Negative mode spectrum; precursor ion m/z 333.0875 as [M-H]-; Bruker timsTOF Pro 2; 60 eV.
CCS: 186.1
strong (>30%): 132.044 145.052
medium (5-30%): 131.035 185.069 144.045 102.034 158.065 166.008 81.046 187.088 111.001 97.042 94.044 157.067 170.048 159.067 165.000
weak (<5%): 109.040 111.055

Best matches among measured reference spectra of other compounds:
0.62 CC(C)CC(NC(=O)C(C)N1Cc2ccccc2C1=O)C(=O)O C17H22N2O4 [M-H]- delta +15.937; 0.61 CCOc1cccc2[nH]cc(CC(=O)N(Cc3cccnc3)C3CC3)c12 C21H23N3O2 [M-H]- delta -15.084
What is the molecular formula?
C14H15ClN6O2
Main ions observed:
144.045 C9H6NO-; 132.044 C8H6NO-; 102.034 C7H4N-
Annotation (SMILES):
O=C(Cn1cnnn1)N1CCN(C(=O)c2cccc(Cl)c2)CC1
